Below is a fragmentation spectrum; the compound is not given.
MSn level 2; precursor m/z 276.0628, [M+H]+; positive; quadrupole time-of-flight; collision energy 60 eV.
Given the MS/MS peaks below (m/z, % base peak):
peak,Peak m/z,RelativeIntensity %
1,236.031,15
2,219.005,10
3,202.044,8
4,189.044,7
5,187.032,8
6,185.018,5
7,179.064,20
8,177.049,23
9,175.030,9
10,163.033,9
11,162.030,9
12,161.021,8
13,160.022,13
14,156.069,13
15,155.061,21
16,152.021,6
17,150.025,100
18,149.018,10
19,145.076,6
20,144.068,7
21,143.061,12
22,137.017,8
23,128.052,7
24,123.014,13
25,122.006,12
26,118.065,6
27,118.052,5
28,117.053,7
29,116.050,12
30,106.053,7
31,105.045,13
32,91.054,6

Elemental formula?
C13H13N3S2
2D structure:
C#CCSc1nc(N)c2c3c(sc2n1)CCCC3
